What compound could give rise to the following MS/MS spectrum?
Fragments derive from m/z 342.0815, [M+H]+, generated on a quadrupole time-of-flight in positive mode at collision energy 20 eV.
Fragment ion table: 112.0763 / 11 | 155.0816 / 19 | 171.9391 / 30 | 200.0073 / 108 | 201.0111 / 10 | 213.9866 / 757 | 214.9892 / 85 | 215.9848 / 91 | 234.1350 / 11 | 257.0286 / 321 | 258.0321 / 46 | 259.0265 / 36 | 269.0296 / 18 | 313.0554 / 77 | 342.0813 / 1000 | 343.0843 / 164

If [M+H]+ is correct, the neutral compound is 342.0815 - 1.0073 = 341.0742 Da.
The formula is C14H20BrN3O2 (+1.0 ppm, RDBE 6).
Interpreting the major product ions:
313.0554 C13H18BrN2O2+, loss of CH3N
257.0286 C10H14BrN2O+, loss of C4H7NO
213.9866 C8H9BrNO+, loss of C6H12N2O
171.9391 C5H3BrNO+, loss of C9H18N2O
For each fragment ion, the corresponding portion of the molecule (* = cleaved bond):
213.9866 *C(=O)c1cc(Br)cn1C(C)C
171.9391 *C(=O)c1cc(Br)cn1*
The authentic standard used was 8-[4-bromo-1-(propan-2-yl)-1H-pyrrole-2-carbonyl]-5-oxa-2,8-diazaspiro[3.5]nonane, C14H20BrN3O2, SMILES CC(C)n1cc(Br)cc1C(=O)N1CCOC2(CNC2)C1.
